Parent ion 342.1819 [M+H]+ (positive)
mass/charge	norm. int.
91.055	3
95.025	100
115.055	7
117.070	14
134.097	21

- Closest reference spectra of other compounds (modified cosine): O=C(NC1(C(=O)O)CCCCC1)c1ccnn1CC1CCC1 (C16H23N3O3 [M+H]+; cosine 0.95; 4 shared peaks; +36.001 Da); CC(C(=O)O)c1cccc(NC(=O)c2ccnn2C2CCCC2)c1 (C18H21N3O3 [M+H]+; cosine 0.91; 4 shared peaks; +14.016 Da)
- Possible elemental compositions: C19H23N3O3 (+2.0 ppm), C18H28ClNO3 (-3.4 ppm), C15H27F3NO2P (+4.3 ppm); 42 CHNOPSFCl formulas within 10 ppm
- Elemental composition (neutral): C19H23N3O3
- Please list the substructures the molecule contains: carboxylic acid, amide, benzene ring, pyrazole
- Give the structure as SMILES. CC(CNC(=O)c1ccnn1C1CCCC1)(C(=O)O)c1ccccc1
- Which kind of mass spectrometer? Bruker timsTOF Pro 2
- Energy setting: 60 eV
- CCS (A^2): 181.3
